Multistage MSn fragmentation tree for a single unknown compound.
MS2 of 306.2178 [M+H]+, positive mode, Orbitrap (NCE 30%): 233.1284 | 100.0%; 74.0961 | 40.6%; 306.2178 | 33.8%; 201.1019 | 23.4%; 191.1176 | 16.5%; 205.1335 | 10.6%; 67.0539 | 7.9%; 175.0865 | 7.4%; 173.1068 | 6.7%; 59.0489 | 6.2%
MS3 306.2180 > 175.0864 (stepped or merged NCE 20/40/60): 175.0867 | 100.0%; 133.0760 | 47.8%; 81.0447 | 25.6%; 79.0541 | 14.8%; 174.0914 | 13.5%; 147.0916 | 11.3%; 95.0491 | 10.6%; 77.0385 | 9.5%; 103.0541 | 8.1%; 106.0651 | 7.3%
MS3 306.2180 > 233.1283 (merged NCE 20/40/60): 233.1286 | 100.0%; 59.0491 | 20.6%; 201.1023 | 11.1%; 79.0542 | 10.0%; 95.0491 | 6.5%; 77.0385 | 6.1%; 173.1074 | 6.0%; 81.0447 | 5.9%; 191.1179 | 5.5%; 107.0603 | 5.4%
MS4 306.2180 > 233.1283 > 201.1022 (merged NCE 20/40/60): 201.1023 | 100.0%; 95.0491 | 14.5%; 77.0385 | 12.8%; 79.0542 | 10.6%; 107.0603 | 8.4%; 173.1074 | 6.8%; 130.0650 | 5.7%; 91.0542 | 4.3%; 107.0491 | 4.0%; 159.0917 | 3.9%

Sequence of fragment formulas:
C17H28N3O2+ -(C7H17NO)-> C10H11N2O+
C17H28N3O2+ -(C4H11N)-> C13H17N2O2+ -(CH4O)-> C12H13N2O+
{"formula": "C17H27N3O2", "smiles": "CCN(CC)C(=O)C1C2CCC1(c1ccnn1CCOC)C2"}
